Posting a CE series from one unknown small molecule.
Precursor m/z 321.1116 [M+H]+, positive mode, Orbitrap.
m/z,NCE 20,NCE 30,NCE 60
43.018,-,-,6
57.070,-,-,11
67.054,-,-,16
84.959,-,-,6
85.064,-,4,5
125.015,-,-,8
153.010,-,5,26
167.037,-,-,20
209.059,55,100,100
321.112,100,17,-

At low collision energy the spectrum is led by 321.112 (C15H18ClN4O2+); at high energy, 209.059 (C9H10ClN4+) takes over.
- Assign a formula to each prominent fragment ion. 209.059 C9H10ClN4+; 67.054 C5H7+; 57.070 C4H9+
- What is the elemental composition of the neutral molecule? C15H17ClN4O2
- Which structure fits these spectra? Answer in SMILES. Cn1nc(-c2ccccc2Cl)nc1NC(=O)C1CCOCC1
